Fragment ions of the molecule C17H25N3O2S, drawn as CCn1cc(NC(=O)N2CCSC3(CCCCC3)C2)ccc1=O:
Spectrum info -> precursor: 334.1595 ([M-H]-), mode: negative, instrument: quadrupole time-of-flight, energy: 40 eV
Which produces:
# Large (> 30 %)
108.033,110.098,137.072,170.101
# Medium (5–30 %)
135.020
CCS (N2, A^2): 187.2
